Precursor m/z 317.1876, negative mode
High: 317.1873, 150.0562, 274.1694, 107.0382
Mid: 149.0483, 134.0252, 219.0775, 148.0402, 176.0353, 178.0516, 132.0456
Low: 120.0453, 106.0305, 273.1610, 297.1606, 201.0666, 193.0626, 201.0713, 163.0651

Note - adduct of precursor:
[M-H]-
Enter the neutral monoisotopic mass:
318.1943
Formula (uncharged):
C18H26N2O3
Formula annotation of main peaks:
274.1694 C16H22N2O2-, 219.0775 C11H11N2O3-, 176.0353 C9H6NO3-, 150.0562 C8H8NO2-, 149.0483 C8H7NO2-, 148.0402 C8H6NO2-, 134.0252 C7H4NO2-, 107.0382 C6H5NO-
Groups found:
amide, phenol, benzene ring, pyrrolidine
Annotated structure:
CC(=O)Nc1ccc(O)c(C(=O)N2CCCC2CCC(C)C)c1
Instrument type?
Bruker timsTOF Pro 2
Collision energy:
40 eV
CCS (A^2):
183.1
